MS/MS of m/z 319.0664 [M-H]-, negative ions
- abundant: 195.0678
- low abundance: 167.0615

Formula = C17H12N4OS
Fragments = 195.0678 C11H7N4-
Rdbe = 14
Groups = phenol, benzene ring
Smiles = Oc1ccc(Sc2ccc3nnc(-c4ccccc4)n3n2)cc1
Instrument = Orbitrap ID-X
Collision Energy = NCE 30%
